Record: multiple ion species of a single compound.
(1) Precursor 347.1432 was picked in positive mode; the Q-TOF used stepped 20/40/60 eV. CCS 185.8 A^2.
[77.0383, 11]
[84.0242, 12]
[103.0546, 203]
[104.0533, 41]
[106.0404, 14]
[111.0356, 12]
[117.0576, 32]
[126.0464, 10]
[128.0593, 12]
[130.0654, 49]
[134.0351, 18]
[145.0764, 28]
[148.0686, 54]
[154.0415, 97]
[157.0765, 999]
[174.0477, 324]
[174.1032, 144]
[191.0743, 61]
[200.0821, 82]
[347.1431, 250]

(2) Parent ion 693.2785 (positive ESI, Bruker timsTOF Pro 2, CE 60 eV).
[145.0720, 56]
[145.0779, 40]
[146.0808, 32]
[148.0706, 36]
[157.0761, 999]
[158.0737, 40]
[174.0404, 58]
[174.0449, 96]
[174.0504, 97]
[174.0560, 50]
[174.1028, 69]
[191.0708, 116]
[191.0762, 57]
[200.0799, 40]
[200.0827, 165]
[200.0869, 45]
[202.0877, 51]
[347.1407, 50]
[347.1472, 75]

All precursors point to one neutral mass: 346.1359 from 347.1432 as [M+H]+; 346.1356 from 693.2785 as [2M+H]+.
1. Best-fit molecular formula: C16H16F2N6O
2. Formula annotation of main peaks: from the [M+H]+ precursor, 200.0821 C11H10N3O+, 191.0743 C6H9F2N4O+, 174.0477 C6H6F2N3O+, 157.0765 C10H9N2+, 154.0415 C6H5FN3O+
3. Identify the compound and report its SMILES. O=C(NCc1ncc(-c2ccccc2)[nH]1)Nc1ccn(CC(F)F)n1
